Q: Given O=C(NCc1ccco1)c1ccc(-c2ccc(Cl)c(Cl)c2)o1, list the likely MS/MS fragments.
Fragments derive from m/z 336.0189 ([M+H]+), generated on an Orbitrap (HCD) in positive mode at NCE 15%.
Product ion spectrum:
81.0331	32	C5H5O+
238.9660	100	C11H5Cl2O2+
267.9926	53	C12H8Cl2NO2+
336.0187	5	C16H12Cl2NO3+
